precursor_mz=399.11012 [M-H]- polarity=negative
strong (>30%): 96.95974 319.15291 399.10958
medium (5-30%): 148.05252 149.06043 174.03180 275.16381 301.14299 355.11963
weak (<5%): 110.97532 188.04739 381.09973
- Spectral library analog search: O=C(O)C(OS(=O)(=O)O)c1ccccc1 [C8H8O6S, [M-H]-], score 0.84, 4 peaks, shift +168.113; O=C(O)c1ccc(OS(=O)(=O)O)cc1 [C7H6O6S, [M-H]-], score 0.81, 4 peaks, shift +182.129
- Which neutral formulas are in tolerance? C13H18FN8O4P (+0.3 ppm), C12H22F5N2O5P (-3.1 ppm), C18H24O8S (-4.5 ppm); 94 CHNOPSFCl formulas within 5 ppm
- What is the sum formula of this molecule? C18H24O8S
- Can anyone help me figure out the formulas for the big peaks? 381.09973 C18H21O7S-; 355.11963 C17H23O6S-; 319.15291 C18H23O5-; 301.14299 C18H21O4-; 275.16381 C17H23O3-; 96.95974 HO4S-
- Assigned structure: CC1CCCC(O)CCCC=Cc2cc(OS(=O)(=O)O)cc(O)c2C(=O)O1
- MS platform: Orbitrap ID-X
- Collision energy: NCE 20/30/60 merged
